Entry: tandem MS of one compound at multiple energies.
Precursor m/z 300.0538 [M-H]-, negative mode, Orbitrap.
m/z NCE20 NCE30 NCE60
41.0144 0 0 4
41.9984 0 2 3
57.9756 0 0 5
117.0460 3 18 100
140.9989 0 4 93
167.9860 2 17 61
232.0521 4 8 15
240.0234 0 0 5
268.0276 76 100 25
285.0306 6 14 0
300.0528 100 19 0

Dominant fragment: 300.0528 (C15H11ClN3O2-) at low energy, 117.0460 (C7H5N2-) at high energy.
Q: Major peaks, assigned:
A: 285.0306 C14H8ClN3O2-, 268.0276 C14H7ClN3O-, 232.0521 C14H6N3O-, 167.9860 C7H3ClNO2-, 117.0460 C7H5N2-
Q: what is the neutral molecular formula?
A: C15H12ClN3O2
Q: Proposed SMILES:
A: COc1ccc(Cl)cc1NC(=O)c1n[nH]c2ccccc12
